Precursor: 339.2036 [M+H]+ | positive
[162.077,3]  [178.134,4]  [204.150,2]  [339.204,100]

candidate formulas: C17H22N8 (-1.2 ppm), C16H32ClFN2S (+1.3 ppm), C19H25F3N2 (-2.0 ppm), C16H34O3S2 (+4.1 ppm); 12 CHNOPSFCl formulas within 5 ppm
formula: C17H22N8
smiles: c12ncnc(N3CCN(c4ccc(C(C)(C)C)nn4)CC3)c1cn[nH]2
instrument: Orbitrap ID-X
collision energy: 20% (normalized)
